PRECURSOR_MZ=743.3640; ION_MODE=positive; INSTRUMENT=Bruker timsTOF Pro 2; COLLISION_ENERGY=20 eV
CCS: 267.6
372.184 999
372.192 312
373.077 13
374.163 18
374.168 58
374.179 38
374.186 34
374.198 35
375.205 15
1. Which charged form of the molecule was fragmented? [2M+H]+
2. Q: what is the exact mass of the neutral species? 371.1780
3. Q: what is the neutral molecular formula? C19H25N5OS
4. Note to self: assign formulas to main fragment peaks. 372.184 C19H26N5OS+
5. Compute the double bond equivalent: 10
